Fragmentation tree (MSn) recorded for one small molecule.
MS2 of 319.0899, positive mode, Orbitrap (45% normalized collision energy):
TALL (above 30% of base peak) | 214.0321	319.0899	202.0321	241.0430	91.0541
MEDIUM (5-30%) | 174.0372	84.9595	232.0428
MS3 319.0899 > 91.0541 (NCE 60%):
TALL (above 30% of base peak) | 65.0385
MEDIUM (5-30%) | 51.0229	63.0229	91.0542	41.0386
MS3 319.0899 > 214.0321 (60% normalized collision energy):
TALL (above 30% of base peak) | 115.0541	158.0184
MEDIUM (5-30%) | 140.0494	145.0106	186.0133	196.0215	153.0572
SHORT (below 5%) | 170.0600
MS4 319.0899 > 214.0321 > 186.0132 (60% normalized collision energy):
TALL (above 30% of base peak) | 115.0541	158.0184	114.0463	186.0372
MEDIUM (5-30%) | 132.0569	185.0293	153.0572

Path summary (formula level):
C19H15N2OS+ -(C12H8N2OS)-> C7H7+
- Adduct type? [M+H]+
- Predicted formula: C19H14N2OS
- Write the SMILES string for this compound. O=c1[nH]c(Cc2ccccc2)nc2scc(-c3ccccc3)c12
- Give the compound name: 2-benzyl-5-phenylthieno[2,3-d]pyrimidin-4(3H)-one
